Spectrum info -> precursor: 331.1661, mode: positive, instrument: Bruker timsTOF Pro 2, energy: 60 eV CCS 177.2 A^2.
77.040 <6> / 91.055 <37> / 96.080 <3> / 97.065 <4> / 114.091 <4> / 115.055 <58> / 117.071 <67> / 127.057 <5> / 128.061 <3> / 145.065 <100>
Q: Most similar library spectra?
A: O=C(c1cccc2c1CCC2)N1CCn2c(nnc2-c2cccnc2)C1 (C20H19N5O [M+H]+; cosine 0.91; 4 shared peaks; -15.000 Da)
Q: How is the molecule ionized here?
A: [M+H]+
Q: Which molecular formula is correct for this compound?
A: C18H22N2O4
Q: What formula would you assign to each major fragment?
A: 145.065 C10H9O+; 117.071 C9H9+; 115.055 C9H7+; 91.055 C7H7+; 77.040 C6H5+
Q: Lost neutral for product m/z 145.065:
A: C8H14N2O3
Q: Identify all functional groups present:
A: amide, benzene ring, furan
Q: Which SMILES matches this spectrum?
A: CC(C(=O)NCC1(C(N)=O)CCOCC1)c1cc2ccccc2o1
